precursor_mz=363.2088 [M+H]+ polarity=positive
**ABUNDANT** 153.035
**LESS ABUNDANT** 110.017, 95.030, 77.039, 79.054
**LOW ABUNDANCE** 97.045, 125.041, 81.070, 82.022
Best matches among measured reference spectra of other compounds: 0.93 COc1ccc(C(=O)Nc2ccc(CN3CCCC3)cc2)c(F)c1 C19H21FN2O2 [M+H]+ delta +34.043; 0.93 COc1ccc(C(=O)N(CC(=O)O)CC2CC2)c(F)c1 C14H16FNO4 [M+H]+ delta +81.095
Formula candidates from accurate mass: C15H30F4N2OS (+0.1 ppm), C20H27FN2O3 (+2.6 ppm), C17H31ClF4O (+4.3 ppm), C20H30ClF3 (+7.5 ppm); 41 CHNOPSFCl formulas within 10 ppm
What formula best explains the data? C20H27FN2O3
Fragment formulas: 153.035 C8H6FO2+; 125.041 C7H6FO+; 110.017 C6H3FO+; 97.045 C6H6F+; 95.030 C6H4F+; 79.054 C6H7+; 77.039 C6H5+
Tentative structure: COc1ccc(C(=O)N2CCN(C(=O)CCC3CCCC3)CC2)c(F)c1
Instrument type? Bruker timsTOF Pro 2
Which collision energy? 60 eV
CCS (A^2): 196.5
